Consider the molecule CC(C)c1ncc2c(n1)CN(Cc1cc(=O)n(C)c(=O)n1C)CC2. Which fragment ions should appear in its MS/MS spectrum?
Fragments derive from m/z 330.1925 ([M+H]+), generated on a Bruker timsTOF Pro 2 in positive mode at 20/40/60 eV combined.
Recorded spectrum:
above 30% of base peak | 176.1188 [C10H14N3+]
5-30% | 80.0501 / 107.0607 [C6H7N2+] / 160.0872 [C9H10N3+] / 161.0962 / 175.1108 / 190.1342 [C11H16N3+] / 330.1929 [C17H24N5O2+]
below 5% | 134.0738 / 149.1077 [C9H13N2+] / 162.1038 [C9H12N3+]
CCS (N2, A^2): 181.9
